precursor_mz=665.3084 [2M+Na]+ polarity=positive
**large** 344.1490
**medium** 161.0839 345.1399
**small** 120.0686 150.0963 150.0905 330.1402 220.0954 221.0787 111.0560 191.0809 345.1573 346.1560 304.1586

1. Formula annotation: C18H19N5O
2. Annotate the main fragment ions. 344.1490 C18H19N5NaO+; 120.0686 C7H8N2+
3. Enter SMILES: C(c1cccnc1)N(CCO)c1cc(C)nc(-c2ccccn2)n1
4. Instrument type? Bruker timsTOF Pro 2
5. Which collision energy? 60 eV
6. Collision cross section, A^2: 243.2
